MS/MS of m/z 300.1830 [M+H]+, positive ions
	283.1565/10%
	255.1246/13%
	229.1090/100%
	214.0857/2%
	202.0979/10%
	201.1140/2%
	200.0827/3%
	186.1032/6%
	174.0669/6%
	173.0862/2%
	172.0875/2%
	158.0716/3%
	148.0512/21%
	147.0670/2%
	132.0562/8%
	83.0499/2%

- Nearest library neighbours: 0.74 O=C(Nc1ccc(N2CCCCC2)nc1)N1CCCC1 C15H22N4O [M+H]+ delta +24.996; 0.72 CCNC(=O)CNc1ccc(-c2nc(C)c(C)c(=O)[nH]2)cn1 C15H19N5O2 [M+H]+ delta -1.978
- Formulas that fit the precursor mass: C15H26ClN3O (-2.4 ppm), C16H21N5O (+3.7 ppm), C10H23F2N5O3 (-3.9 ppm); 15 CHNOPSFCl formulas within 10 ppm
- Deduce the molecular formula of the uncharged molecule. C16H21N5O
- Identify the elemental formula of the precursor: C16H22N5O+
- Identify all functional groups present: primary amine; pyridine; piperidine
- Propose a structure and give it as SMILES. CC1(c2nc(-c3ccc(N4CCC(N)CC4)nc3)no2)CC1
- Instrument: Bruker timsTOF Pro 2
- Energy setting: 40 eV
